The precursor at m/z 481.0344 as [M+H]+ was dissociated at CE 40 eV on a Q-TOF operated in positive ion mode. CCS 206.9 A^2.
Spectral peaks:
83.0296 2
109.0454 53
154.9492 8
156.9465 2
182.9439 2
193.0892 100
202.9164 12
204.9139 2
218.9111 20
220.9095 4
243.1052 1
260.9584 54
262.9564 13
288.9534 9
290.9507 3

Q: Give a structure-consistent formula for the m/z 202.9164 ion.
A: C6H4BrOS+
Q: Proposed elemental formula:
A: C19H18BrFN4O3S
Q: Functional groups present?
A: amide; benzene ring; aryl fluoride; aryl bromide
Q: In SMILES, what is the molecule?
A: C(CCS(=O)(=O)c1cccc(Br)c1)C(=O)Nc1ncn(Cc2cccc(F)c2)n1
